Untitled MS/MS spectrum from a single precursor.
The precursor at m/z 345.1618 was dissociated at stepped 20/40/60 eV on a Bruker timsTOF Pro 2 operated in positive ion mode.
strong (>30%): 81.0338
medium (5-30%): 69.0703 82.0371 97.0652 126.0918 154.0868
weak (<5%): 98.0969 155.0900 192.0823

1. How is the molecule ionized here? [M+H]+
2. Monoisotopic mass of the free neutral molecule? 344.1536
3. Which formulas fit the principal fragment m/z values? 192.0823 C11H11FNO+, 154.0868 C8H12NO2+, 126.0918 C7H12NO+, 98.0969 C6H12N+, 97.0652 C6H9O+, 81.0338 C5H5O+, 69.0703 C5H9+
4. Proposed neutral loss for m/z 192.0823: C8H11NO2
5. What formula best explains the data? C19H21FN2O3
6. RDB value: 10
7. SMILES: O=C(NCC(=O)N(Cc1ccco1)c1ccc(F)cc1)C1CCCC1
